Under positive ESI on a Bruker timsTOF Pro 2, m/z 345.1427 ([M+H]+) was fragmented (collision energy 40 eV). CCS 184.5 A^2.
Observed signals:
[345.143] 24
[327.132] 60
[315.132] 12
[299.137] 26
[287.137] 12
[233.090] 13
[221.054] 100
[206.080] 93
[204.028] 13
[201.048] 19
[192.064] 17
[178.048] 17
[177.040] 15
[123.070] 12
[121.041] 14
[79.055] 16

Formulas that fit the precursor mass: C16H19F3N2O3 (+1.9 ppm), C14H24F3O4P (-2.9 ppm), C12H18F2N8S (+3.2 ppm), C19H18F2N2O2 (+5.2 ppm); 71 CHNOPSFCl formulas within 10 ppm. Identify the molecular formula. C16H19F3N2O3. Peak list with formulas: 327.132 C16H18F3N2O2+, 299.137 C15H18F3N2O+, 221.054 C8H8F3N2O2+. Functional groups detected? amide; pyridine; trifluoromethyl. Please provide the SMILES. O=C(NC1CCOC12CCCC2)c1ccnc(OCC(F)(F)F)c1.
